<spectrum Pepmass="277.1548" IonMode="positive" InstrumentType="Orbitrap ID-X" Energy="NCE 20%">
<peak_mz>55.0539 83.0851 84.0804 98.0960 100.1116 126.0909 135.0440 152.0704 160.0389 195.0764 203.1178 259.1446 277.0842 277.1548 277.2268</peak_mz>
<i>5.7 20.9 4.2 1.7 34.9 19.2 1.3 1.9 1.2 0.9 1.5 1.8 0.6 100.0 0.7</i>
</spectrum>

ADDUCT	[M+H]+
FORMULA	C15H20N2O3
SMILES	CC1(C)CCCN1C(=O)NCc1cccc(C(=O)O)c1
